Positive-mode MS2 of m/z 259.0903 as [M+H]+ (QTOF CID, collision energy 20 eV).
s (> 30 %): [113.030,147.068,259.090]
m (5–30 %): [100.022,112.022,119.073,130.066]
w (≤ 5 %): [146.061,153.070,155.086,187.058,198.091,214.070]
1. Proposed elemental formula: C14H14N2OS
2. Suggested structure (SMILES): Cc1ncsc1CNC(=O)C1Cc2ccccc21
